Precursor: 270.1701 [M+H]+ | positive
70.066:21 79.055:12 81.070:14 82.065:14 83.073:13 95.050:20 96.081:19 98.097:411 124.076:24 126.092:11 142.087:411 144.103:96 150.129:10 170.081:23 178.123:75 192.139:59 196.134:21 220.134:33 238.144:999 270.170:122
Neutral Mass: 269.1627
Candidate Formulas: C14H23NO4 (+0.4 ppm), C9H24ClN5O2 (+3.6 ppm), C11H24FNO5 (-3.8 ppm), C8H24N5O3P (+4.3 ppm), C7H20FN7O3 (+6.2 ppm); 11 CHNOPSFCl formulas within 10 ppm
Formula: C14H23NO4
Precursor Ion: C14H24NO4+
Fragments: 238.144 C13H20NO3+, 142.087 C7H12NO2+, 98.097 C6H12N+
Smiles: COC1(CC(=O)N2CCCC(C)(C(=O)O)C2)CCC1
Name: 1-[2-(1-methoxycyclobutyl)acetyl]-3-methylpiperidine-3-carboxylic acid
Instrument: Bruker timsTOF Pro 2
Collision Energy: stepped 20/40/60 eV
Ccs: 158.9
